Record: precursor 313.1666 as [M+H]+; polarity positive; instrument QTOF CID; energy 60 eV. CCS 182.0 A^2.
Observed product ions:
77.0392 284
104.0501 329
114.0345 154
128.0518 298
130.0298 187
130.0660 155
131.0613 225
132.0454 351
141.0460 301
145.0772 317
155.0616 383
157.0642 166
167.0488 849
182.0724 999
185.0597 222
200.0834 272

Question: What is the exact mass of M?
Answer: 312.1586
Question: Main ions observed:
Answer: 182.0724 C11H8N3+; 155.0616 C10H7N2+; 104.0501 C7H6N+
Question: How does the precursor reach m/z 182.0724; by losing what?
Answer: C6H13NO2
Question: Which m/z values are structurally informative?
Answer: 77.0392 = phenyl
Question: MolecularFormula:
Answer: C17H20N4O2
Question: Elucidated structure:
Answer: C1C(O)C2(CC2)CN1C(=O)Nc1cn(C)nc1-c1ccccc1
